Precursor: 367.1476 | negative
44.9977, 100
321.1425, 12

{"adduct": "[M+HCOO]-", "candidate_formulas": "C17H20F2N2O2 (+0.4 ppm), C18H24FO2P (-1.2 ppm), C12H21ClF2N6 (+3.0 ppm), C20H22N2S (-3.0 ppm); 21 CHNOPSFCl formulas within 5 ppm", "formula": "C17H20F2N2O2", "precursor_ion": "C18H21F2N2O4-", "smiles": "NC(=O)c1cccc2c1CCCN2C(=O)C1CCC(F)(F)CC1", "instrument": "Orbitrap ID-X", "collision_energy": "NCE 15"}
